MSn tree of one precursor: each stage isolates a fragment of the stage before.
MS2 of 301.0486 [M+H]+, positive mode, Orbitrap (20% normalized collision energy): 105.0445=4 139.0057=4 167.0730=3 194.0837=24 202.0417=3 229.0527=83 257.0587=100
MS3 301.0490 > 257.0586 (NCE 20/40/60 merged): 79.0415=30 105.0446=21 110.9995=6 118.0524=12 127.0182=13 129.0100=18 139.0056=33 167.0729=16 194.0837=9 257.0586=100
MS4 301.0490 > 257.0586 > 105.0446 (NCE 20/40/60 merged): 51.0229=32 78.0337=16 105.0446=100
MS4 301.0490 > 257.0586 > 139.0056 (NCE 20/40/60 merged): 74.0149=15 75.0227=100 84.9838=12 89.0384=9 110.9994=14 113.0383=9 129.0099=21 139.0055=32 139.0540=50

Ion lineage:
C14H10ClN4O2+ -(CO2)-> C13H10ClN4+
{"formula": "C14H9ClN4O2", "name": "1-(4-chlorophenyl)-5-(pyridin-4-yl)-1H-1,2,3-triazole-4-carboxylic acid", "smiles": "O=C(O)c1nnn(-c2ccc(Cl)cc2)c1-c1ccncc1"}
